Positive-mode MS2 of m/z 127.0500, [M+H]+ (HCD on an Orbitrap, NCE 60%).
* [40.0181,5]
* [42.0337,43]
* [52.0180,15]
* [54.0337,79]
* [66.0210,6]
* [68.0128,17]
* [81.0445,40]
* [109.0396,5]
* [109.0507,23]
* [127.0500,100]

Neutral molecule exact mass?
126.0429
Elemental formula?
C5H6N2O2
Can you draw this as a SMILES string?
Cn1cnc(C(=O)O)c1
